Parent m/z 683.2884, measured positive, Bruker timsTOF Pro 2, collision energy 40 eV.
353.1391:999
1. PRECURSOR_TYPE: [2M+Na]+
2. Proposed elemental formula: C17H19FN4O2
